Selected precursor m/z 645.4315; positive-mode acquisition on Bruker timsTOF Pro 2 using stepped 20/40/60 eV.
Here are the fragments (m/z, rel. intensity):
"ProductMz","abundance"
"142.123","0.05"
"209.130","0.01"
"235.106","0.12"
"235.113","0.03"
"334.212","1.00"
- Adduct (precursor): [2M+Na]+
- What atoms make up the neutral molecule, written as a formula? C16H29N3O3
- What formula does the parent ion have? C32H58N6NaO6+
- Main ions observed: 235.106 C10H16N2NaO3+, 142.123 C8H16NO+
- Resolved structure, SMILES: CC1COC(C)(C)CN1CC(=O)NC(=O)NC1CCCCC1
- Identify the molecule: 1-cyclohexyl-3-{2-[(5S)-2,2,5-trimethylmorpholin-4-yl]acetyl}urea
